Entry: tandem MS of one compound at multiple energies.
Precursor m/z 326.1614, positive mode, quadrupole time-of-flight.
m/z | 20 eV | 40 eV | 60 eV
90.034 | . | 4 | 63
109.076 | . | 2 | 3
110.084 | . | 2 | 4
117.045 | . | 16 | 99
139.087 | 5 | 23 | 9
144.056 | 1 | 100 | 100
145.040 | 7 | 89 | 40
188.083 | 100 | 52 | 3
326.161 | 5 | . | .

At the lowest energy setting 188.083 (C10H10N3O+) is the base peak; at the highest, 144.056 (C8H6N3+) is.
adduct: [M+H]+
fragments: 188.083 C10H10N3O+, 145.040 C8H5N2O+, 144.056 C8H6N3+, 139.087 C7H11N2O+, 117.045 C7H5N2+, 90.034 C6H4N+
formula: C17H19N5O2
smiles: Cc1n[nH]c(C)c1C1COCCN1C(=O)c1cccc2cn[nH]c12
